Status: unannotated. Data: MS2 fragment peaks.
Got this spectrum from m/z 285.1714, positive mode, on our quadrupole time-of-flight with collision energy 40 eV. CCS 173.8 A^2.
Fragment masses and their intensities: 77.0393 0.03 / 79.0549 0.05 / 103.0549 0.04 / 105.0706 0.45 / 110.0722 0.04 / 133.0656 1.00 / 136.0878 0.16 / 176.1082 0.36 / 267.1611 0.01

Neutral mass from [M+H]+: 285.1714 - 1.0073 = 284.1641 Da.
Considering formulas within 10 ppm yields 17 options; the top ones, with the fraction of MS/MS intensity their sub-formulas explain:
C16H20N4O +1.5 ppm, 100%
C13H21FN4O2 -2.6 ppm, 100%
C14H25N2O2P -4.4 ppm, 100%
C10H22F2N4O3 -6.6 ppm, 100%
Equal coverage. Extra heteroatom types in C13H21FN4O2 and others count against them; C16H20N4O stands (+1.5 ppm, RDBE 9).
Peak-by-peak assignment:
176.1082 C11H14NO+, loss of C5H7N3
136.0878 C7H10N3+, loss of C9H11NO
133.0656 C9H9O+, loss of C7H12N4
110.0722 C5H8N3+, loss of C11H13NO
105.0706 C8H9+, loss of C8H12N4O
103.0549 C8H7+, loss of C8H14N4O
77.0393 C6H5+, loss of C10H16N4O; phenyl
Annotation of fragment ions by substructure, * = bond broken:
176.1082 *CCNC(=O)c1ccc(C)c(C)c1
136.0878 *CCNc1ccc(C)nn1
133.0656 *C(=O)c1ccc(C)c(C)c1
110.0722 *Nc1ccc(C)nn1
The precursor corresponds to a C16H20N4O species with structure Cc1cc(C(=O)NCCNc2ccc(C)nn2)ccc1C.
